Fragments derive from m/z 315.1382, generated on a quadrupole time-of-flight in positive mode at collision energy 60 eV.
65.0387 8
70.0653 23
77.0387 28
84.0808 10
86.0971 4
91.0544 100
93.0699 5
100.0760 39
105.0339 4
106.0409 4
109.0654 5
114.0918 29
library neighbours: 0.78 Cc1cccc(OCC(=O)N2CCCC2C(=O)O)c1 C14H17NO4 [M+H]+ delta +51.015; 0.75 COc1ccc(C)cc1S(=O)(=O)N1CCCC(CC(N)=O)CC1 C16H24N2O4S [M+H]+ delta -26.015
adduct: [M+H]+
formula: C14H22N2O4S
fragments: 114.0918 C6H12NO+; 100.0760 C5H10NO+; 91.0544 C7H7+; 77.0387 C6H5+; 70.0653 C4H8N+
diagnostic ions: 100.0760 = methylene-morpholinium, 77.0387 = phenyl
groups: methoxy, tertiary amine, sulfonamide, benzene ring, morpholine
smiles: COc1ccc(C)cc1S(=O)(=O)NCCN1CCOCC1
